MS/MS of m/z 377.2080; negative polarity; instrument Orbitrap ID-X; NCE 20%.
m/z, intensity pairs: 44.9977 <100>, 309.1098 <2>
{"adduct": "[M+HCOO]-", "candidate_formulas": "C19H28N2O3 (-0.6 ppm), C14H29ClN6O (+2.0 ppm), C13H29N6O2P (+2.5 ppm), C12H28N8OS (-2.7 ppm), C16H29FN2O4 (-4.0 ppm); 10 CHNOPSFCl formulas within 5 ppm", "formula": "C19H28N2O3", "smiles": "COc1cc(CNC(=O)NC2CCCC23CCOCC3)ccc1C"}
